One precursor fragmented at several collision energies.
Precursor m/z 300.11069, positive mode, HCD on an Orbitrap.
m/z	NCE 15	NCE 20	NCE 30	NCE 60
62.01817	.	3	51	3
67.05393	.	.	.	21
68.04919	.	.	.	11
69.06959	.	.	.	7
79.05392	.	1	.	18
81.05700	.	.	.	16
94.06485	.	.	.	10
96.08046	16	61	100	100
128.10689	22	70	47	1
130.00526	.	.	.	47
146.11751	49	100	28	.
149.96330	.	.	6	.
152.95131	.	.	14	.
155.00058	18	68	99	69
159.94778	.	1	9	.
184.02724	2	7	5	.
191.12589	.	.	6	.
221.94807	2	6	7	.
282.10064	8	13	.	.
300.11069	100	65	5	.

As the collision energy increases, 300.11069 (C13H19ClN3O3+) gives way to 96.08046 (C6H10N+) as the dominant ion.
Question: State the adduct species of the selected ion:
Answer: [M+H]+
Question: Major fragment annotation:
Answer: 282.10064 C13H17ClN3O2+; 155.00058 C6H4ClN2O+; 146.11751 C7H16NO2+; 128.10689 C7H14NO+; 96.08046 C6H10N+; 81.05700 C5H7N+; 79.05392 C6H7+; 68.04919 C4H6N+
Question: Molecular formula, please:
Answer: C13H18ClN3O3
Question: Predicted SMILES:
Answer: COCC1(O)CCN(C(=O)Nc2ccc(Cl)cn2)CC1
